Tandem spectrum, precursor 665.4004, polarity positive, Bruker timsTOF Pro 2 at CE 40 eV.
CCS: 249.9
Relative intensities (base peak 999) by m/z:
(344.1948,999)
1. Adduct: [2M+Na]+
2. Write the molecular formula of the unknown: C17H27N3O3
